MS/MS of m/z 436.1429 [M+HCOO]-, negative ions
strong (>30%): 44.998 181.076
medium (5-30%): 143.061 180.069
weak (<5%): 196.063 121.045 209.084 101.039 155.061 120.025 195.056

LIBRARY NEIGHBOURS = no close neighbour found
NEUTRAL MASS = 391.1445
CANDIDATE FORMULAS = C21H18FN5O2 (+0.6 ppm), C18H22ClF4N3 (+2.2 ppm), C12H24ClF2N5O5 (+3.3 ppm), C16H18F5N5O (+4.0 ppm); 57 CHNOPSFCl formulas within 5 ppm
FORMULA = C21H18FN5O2
SMILES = Cc1c(C(=O)NC(CO)c2ccc(F)cc2)nnn1-c1cccc2cnccc12
INSTRUMENT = Orbitrap ID-X
COLLISION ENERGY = NCE 60
